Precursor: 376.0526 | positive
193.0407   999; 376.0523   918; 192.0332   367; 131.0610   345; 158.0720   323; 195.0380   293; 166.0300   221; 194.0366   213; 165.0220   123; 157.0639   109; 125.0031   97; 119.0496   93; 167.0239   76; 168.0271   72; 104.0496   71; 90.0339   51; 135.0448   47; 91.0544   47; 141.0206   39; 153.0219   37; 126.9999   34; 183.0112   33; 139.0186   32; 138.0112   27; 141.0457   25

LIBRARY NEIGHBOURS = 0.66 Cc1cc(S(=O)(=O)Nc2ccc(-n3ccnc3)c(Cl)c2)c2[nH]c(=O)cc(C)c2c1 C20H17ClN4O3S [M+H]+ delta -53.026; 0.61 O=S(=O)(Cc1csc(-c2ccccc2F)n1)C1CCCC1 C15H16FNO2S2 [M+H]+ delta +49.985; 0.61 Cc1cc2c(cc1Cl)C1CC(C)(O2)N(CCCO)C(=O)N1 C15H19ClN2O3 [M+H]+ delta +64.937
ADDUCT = [M+H]+
CANDIDATE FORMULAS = C21H11FNO3P (-2.0 ppm), C17H14ClN3O3S (+2.4 ppm), C16H14N3O4PS (+2.8 ppm), C13H18N3O4PS2 (-6.2 ppm); 162 CHNOPSFCl formulas within 10 ppm
FORMULA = C17H14ClN3O3S
PRECURSOR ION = C17H15ClN3O3S+
SMILES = O=S(=O)(Nc1ccc(Cl)cc1-n1cccn1)c1ccc2c(c1)CCO2
INSTRUMENT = Bruker timsTOF Pro 2
COLLISION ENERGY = 20/40/60 eV combined
CCS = 193.7
